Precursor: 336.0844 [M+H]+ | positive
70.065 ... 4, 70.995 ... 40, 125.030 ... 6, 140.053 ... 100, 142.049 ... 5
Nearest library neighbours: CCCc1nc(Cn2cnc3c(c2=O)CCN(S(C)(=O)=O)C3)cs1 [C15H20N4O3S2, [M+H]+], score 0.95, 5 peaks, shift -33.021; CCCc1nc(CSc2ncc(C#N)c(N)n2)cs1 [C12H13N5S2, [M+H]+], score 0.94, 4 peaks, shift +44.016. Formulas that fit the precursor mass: C12H18NO8P (+0.4 ppm), C15H17N3O2S2 (+2.7 ppm), C8H20ClFN5O2PS (+7.0 ppm), C10H15F2N7S2 (-8.1 ppm); 88 CHNOPSFCl formulas within 10 ppm. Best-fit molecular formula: C15H17N3O2S2. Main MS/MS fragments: 140.053 C7H10NS+, 125.030 C6H7NS+. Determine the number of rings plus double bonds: 9. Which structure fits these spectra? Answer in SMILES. CCCc1nc(CN(c2cccc(C#N)c2)S(C)(=O)=O)cs1. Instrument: Bruker timsTOF Pro 2. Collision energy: 40 eV. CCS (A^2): 177.0.
